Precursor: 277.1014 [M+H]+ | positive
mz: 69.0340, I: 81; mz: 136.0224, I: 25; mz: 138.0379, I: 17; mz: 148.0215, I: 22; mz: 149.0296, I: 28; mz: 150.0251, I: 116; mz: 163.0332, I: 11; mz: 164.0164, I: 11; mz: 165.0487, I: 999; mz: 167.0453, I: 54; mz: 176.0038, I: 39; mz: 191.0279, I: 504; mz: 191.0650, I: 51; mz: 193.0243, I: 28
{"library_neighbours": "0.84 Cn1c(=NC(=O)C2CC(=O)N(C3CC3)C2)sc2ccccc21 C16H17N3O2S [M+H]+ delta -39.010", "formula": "C14H16N2O2S", "precursor_ion": "C14H17N2O2S+", "smiles": "CC1OCCC1C(=O)N=c1sc2ccccc2n1C", "name": "2-methyl-N-(3-methyl-2,3-dihydro-1,3-benzothiazol-2-ylidene)oxolane-3-carboxamide", "instrument": "Bruker timsTOF Pro 2", "collision_energy": "40 eV", "ccs": "158.3"}
